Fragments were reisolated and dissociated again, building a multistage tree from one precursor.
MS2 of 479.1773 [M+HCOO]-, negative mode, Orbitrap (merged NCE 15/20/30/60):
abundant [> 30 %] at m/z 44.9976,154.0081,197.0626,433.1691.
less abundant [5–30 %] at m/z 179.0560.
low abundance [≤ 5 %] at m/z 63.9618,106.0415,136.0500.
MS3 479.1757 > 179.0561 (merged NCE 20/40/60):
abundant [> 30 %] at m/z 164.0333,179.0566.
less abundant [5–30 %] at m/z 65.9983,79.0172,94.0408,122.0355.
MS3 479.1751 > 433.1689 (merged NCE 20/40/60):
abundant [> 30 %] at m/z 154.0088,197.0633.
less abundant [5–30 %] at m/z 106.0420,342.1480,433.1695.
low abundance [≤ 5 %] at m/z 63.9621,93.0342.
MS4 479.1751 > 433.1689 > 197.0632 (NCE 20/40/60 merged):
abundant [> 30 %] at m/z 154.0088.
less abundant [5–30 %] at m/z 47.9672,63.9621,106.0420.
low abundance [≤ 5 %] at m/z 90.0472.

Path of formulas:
C22H28FN4O5S- -(CH2O2)-> C21H26FN4O3S- -(C11H13FN4O)-> C10H13O2S-
Formula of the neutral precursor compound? C21H27FN4O3S
Identify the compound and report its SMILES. CC(C)S(=O)(=O)c1ccc(CC(=O)NCC2CCN(c3ncc(F)cn3)CC2)cc1
